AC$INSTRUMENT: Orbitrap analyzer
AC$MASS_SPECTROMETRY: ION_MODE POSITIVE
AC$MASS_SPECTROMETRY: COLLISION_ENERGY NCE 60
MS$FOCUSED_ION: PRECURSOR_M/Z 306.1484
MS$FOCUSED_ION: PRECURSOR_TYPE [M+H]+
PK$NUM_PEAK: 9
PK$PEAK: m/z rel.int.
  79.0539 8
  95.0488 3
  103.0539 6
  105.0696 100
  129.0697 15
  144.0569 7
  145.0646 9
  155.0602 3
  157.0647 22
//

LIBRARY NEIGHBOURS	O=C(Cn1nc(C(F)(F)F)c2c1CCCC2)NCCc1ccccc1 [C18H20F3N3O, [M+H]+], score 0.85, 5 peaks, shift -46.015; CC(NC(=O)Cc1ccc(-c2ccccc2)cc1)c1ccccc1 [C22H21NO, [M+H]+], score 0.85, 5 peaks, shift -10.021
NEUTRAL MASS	305.1416
CANDIDATE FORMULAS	C20H19NO2 (-1.5 ppm), C11H21FN5O2P (-1.9 ppm), C12H21ClFN5O (-2.4 ppm), C15H19F4NO (+2.8 ppm), C15H22F3NS (-4.5 ppm); 14 CHNOPSFCl formulas within 5 ppm
FORMULA	C20H19NO2
FRAGMENTS	157.0647 C11H9O+, 145.0646 C10H9O+, 144.0569 C10H8O+, 129.0697 C10H9+, 105.0696 C8H9+, 103.0539 C8H7+, 79.0539 C6H7+
SMILES	c1ccc(C(C)NC(=O)COc2cccc3ccccc23)cc1
